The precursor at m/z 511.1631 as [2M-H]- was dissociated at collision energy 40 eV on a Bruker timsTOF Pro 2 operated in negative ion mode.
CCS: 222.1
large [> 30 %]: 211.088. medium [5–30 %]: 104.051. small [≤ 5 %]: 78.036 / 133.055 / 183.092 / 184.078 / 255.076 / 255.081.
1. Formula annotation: C14H12N2O3
2. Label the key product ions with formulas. 255.076 C14H11N2O3-; 211.088 C13H11N2O-; 183.092 C12H11N2-; 104.051 C7H6N-
3. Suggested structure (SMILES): O=C(NC(C(=O)O)c1ccccc1)c1ccncc1
4. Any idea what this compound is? (2S)-2-phenyl-2-[(pyridin-4-yl)formamido]acetic acid
